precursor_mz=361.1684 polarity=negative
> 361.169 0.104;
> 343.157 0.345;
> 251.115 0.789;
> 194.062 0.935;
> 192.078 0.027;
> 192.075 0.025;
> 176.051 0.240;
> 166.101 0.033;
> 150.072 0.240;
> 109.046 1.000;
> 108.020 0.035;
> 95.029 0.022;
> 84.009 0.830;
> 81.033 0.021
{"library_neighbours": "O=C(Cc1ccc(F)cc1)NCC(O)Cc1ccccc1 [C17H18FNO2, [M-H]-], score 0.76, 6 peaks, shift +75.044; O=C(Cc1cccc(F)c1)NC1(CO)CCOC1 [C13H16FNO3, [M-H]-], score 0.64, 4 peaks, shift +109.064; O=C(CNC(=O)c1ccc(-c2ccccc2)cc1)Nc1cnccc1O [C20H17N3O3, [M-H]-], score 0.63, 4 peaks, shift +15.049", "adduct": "[M-H]-", "neutral_mass": "362.1754", "formula": "C18H23FN4O3", "fragments": "194.062 C10H9FNO2-, 109.046 C7H6F-, 84.009 C3H2NO2-", "smiles": "O=C(NCC(O)Cc1cccc(F)c1)Nc1cnn(CC2CCCO2)c1", "instrument": "Bruker timsTOF Pro 2", "collision_energy": "stepped 20/40/60 eV", "ccs": "196.1"}
